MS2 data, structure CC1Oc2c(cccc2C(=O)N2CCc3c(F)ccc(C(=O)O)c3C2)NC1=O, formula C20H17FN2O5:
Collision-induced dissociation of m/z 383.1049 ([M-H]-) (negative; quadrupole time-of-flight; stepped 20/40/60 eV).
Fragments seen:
383.104 | 999
160.041 | 836
339.115 | 503
267.094 | 197
363.098 | 124
324.091 | 79
311.119 | 61
144.046 | 56
321.105 | 50
134.025 | 49
174.056 | 32
267.070 | 31
